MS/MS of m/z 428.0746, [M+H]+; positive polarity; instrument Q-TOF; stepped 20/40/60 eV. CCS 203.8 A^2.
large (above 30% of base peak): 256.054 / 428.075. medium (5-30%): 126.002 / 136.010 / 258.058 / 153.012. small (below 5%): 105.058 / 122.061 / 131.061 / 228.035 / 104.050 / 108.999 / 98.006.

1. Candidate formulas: C16H20ClF2NO6S (+1.2 ppm), C20H17N3O4S2 (+3.0 ppm), C20H17F4NOS2 (-3.4 ppm), C22H16Cl2FN3O (+4.4 ppm); 261 CHNOPSFCl formulas within 10 ppm
2. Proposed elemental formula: C20H17N3O4S2
3. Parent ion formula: C20H18N3O4S2+
4. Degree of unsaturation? 14
5. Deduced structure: COc1ccc(S(=O)(=O)N(C)c2ccc(Oc3ncnc4ccsc34)cc2)cc1
